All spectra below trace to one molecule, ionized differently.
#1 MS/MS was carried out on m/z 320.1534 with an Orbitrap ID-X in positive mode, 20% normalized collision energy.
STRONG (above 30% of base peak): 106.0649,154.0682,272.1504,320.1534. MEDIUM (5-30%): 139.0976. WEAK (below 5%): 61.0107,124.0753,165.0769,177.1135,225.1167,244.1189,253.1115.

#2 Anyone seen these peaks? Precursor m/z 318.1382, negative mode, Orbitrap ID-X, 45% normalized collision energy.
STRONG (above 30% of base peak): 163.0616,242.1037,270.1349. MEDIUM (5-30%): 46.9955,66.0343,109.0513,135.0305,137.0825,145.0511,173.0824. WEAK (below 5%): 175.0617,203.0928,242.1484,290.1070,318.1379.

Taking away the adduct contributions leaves 319.1461 from 320.1534 as [M+H]+; 319.1455 from 318.1382 as [M-H]-.
Formula	C15H21N5OS
Fragments	from the [M-H]- precursor, 270.1349 C14H16N5O-, 242.1037 C12H12N5O-, 163.0616 C7H7N4O-, 137.0825 C6H9N4-, 46.9955 CH3S-
Smiles	CSCCC(C(=O)Nc1n[nH]c(C2CCC2)n1)n1cccc1
